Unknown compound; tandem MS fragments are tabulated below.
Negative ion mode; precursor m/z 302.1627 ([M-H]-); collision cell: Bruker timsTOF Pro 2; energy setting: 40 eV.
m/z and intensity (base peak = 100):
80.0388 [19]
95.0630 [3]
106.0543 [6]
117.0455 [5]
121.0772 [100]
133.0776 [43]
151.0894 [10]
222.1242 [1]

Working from [M-H]-: M = 302.1627 + 1.0073 = 303.1700 Da.
Mass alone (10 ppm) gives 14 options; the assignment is C15H21N5O2, error +1.5 ppm, RDBE 8.
MS2 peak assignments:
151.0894 C8H11N2O-, loss of C7H9N3O
133.0776 C8H9N2-, loss of C7H11N3O2
121.0772 C7H9N2-, loss of C8H11N3O2
117.0455 C7H5N2-, loss of C8H15N3O2
106.0543 C6H6N2-, loss of C9H14N3O2
80.0388 C4H4N2-, loss of C11H16N3O2
Compound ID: 1,3-dimethyl-N-{[(2R,3S)-2-(1H-pyrazol-5-yl)oxan-3-yl]methyl}-1H-pyrazole-5-carboxamide; molecular formula C15H21N5O2; SMILES Cc1cc(C(=O)NCC2CCCOC2c2ccn[nH]2)n(C)n1
